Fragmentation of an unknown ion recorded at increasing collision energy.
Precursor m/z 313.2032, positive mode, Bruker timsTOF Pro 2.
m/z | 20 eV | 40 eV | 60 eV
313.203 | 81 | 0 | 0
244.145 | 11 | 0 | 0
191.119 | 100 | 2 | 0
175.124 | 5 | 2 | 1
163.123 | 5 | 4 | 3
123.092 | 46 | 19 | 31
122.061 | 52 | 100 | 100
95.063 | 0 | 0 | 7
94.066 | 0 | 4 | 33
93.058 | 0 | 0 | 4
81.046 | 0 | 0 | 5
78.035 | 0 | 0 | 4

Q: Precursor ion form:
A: [M+H-H2O]+
Q: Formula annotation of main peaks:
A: 123.092 C7H11N2+, 94.066 C6H8N+
Q: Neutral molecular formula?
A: C18H26N4O2
Q: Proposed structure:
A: Cc1cnccc1CCNCc1c(C(=O)OC(C)(C)C)cnn1C
